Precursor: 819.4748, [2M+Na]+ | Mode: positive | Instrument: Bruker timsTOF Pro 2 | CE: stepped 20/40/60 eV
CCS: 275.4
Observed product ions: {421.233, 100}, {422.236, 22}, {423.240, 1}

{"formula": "C21H30N6O2"}
